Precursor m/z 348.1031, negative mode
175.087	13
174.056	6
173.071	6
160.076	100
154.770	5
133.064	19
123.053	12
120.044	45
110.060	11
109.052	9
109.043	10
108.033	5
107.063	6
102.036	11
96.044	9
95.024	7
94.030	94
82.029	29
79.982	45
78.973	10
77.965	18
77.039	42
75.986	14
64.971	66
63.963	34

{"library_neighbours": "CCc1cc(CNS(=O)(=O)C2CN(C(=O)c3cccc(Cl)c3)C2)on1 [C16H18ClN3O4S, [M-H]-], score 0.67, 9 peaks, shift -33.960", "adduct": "[M-H]-", "formula": "C16H19N3O4S", "precursor_ion": "C16H18N3O4S-", "fragments": "160.076 C10H10NO-, 120.044 C7H6NO-, 94.030 C5H4NO-, 79.982 H2NO2S-, 64.971 HO2S-", "rdbe": "9", "smiles": "CCc1cc(CNS(=O)(=O)C2CN(C(=O)c3ccccc3)C2)on1", "instrument": "Bruker timsTOF Pro 2", "collision_energy": "60 eV", "ccs": "186.2"}
